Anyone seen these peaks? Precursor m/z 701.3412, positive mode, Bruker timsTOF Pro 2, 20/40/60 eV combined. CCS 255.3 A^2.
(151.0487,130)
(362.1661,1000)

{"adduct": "[2M+Na]+", "formula": "C17H23F2N3O2", "groups": "amide; urea; benzene ring; aryl fluoride", "smiles": "CN(C)C(=O)CNC(=O)N(Cc1cc(F)ccc1F)C1CCCC1"}
